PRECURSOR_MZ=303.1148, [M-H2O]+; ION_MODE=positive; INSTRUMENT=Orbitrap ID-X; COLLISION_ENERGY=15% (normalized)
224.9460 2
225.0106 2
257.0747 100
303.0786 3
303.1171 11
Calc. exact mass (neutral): 321.1259. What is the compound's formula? C14H19N5O2S. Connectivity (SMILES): COCc1nsc(N2CCC(COc3cnccn3)CC2)n1.
